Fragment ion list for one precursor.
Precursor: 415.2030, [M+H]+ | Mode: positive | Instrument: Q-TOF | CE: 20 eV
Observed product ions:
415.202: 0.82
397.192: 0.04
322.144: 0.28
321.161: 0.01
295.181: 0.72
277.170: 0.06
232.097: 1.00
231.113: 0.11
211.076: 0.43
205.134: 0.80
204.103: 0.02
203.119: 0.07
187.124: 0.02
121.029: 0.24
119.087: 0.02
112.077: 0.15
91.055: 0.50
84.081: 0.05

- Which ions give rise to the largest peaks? 295.181 C19H23N2O+; 232.097 C13H14NO3+; 205.134 C12H17N2O+
- What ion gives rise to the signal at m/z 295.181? C19H23N2O+
- Assign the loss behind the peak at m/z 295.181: C7H4O2
- Anyone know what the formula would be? C26H26N2O3
- Which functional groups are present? amide; benzene ring; piperidine
- Structure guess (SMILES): c1cccc(COc2ccccc2C(=O)N2CCC(C(=O)Nc3ccccc3)CC2)c1
